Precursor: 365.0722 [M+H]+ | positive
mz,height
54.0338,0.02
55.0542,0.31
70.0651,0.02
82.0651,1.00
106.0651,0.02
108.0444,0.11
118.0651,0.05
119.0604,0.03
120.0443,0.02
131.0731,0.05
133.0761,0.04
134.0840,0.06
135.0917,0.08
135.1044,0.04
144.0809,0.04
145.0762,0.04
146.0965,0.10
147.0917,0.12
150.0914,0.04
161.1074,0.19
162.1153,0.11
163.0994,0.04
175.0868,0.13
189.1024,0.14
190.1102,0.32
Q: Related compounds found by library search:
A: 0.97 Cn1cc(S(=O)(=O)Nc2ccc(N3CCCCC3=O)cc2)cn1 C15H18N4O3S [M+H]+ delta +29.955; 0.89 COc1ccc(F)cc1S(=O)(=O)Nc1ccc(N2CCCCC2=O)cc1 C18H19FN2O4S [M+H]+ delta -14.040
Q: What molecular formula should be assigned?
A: C17H17ClN2O3S
Q: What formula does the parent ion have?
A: C17H18ClN2O3S+
Q: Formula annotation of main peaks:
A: 190.1102 C11H14N2O+, 189.1024 C11H13N2O+, 175.0868 C10H11N2O+, 162.1153 C10H14N2+, 161.1074 C10H13N2+, 147.0917 C9H11N2+, 82.0651 C5H8N+, 55.0542 C4H7+
Q: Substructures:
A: lactam; aniline nitrogen; sulfonamide; benzene ring; aryl chloride
Q: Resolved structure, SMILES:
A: c1cc(NS(=O)(=O)c2ccccc2Cl)ccc1N1CCCCC1=O
Q: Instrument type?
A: Orbitrap ID-X
Q: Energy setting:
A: NCE 60%
